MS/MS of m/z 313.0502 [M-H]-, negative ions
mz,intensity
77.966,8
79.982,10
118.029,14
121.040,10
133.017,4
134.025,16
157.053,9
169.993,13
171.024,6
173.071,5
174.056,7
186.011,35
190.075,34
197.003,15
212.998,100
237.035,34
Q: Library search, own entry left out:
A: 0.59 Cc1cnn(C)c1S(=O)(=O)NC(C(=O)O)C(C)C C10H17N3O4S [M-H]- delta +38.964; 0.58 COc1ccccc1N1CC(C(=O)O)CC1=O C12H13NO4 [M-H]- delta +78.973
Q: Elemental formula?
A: C12H14N2O6S
Q: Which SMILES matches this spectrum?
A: c1(OC)ccc(S(N)(=O)=O)cc1NC(=O)C1CC1C(=O)O
Q: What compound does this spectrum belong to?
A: 2-[(2-methoxy-5-sulfamoylphenyl)carbamoyl]cyclopropane-1-carboxylic acid
Q: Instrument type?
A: Bruker timsTOF Pro 2
Q: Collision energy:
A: 40 eV
Q: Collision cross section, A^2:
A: 164.3
